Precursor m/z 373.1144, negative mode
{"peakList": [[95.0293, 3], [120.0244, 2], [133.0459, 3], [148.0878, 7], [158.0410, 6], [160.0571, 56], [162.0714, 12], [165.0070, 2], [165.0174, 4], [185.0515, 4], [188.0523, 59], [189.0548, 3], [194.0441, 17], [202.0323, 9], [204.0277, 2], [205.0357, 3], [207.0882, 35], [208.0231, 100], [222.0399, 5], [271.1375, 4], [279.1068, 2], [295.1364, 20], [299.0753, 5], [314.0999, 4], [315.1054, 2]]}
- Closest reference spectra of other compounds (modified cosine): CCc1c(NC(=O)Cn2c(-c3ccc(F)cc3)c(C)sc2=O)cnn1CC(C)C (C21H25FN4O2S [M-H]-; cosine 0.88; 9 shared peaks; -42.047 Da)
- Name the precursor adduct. [M-H]-
- exact_mass_neutral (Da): 374.1213
- Formula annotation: C18H19FN4O2S
- Key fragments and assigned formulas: 222.0399 C11H9FNOS-; 202.0323 C11H8NOS-; 194.0441 C10H9FNS-; 148.0878 C8H10N3-
- RDB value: 11
- Structural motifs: amide, benzene ring, pyrazole, thiazole, aryl fluoride
- Canonical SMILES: CCc1nn(C)cc1NC(=O)Cn1c(-c2ccc(F)cc2)c(C)sc1=O
- Instrument: Bruker timsTOF Pro 2
- CE: 40 eV
- Collision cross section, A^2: 192.0
